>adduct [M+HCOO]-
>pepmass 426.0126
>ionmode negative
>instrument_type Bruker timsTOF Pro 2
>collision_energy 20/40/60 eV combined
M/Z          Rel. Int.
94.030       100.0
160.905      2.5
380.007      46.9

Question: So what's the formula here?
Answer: C15H16BrN3O2S
Question: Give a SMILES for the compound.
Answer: O=C(NCc1cc(Br)cs1)N1CCC(Oc2ccncc2)C1
